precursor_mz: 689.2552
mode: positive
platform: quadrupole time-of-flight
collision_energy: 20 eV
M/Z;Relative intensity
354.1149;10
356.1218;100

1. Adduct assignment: [2M+Na]+
2. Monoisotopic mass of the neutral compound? 333.1325
3. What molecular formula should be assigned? C16H19N3O5
